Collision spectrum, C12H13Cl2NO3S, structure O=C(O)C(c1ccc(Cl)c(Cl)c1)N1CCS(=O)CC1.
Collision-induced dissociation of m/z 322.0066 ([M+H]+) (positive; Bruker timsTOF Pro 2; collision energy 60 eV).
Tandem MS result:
strong (over 30%): 111.000 [C6H4Cl+]
medium (5 to 30%): 75.023 [C6H3+] 146.976 [C6H5Cl2+] 120.049 [C4H10NOS+] 102.038 [C4H8NS+] 167.998
weak (up to 5%): 74.016 [C6H2+] 139.006
